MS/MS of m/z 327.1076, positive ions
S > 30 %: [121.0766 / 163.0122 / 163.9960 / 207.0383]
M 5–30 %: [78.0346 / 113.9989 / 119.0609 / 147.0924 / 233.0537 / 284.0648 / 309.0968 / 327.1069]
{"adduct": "[M+H]+", "neutral_mass": "326.0991", "formula": "C14H13F3N4O2", "smiles": "O=C(c1ncoc1C(F)(F)F)N1CCN(c2ccccn2)CC1", "instrument": "Bruker timsTOF Pro 2", "collision_energy": "40 eV", "ccs": "165.7"}
